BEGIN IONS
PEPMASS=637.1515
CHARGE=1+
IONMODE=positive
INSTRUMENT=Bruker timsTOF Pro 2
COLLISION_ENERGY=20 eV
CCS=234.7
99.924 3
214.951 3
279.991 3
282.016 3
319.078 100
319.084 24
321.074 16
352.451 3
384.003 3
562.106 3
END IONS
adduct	[2M+H]+
formula	C12H18N2O4S2
fragments	319.078 C12H19N2O4S2+
